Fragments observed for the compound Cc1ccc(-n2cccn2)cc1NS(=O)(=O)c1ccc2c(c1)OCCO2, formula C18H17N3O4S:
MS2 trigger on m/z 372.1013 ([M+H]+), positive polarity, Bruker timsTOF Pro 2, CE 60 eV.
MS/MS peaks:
ion 145.0765: 100 | ion 172.0875: 43 | ion 105.0577: 32 | ion 104.0499: 32 | ion 157.0642: 11
ion 118.0652: 7 | ion 107.0127: 7 | ion 130.0642: 6
CCS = 187.8
